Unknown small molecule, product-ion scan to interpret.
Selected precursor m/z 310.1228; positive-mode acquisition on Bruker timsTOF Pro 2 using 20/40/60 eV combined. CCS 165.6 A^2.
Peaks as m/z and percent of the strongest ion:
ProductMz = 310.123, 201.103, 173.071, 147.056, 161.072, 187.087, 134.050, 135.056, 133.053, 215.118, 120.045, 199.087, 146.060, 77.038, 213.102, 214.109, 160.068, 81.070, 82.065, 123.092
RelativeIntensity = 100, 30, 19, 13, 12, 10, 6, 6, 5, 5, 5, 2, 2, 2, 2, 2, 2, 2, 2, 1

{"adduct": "[M+H]+", "neutral_mass": "309.1147", "precursor_ion": "C14H20N3O3S+", "fragments": "201.103 C12H13N2O+, 187.087 C11H11N2O+, 173.071 C10H9N2O+, 161.072 C9H9N2O+, 147.056 C8H7N2O+", "formula": "C14H19N3O3S", "rdbe": "7", "groups": "aniline nitrogen; sulfonamide; benzene ring; piperidine", "smiles": "CS(=O)(=O)NCC1CCCN(c2nc3ccccc3o2)C1"}
